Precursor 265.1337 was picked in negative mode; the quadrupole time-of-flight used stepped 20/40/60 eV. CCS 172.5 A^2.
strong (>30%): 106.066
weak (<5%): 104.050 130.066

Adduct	[M-H]-
Formula	C17H18N2O
Smiles	Cc1ccc(NC(=O)NC2CCc3ccccc32)cc1
Name	3-(2,3-dihydro-1H-inden-1-yl)-1-(4-methylphenyl)urea
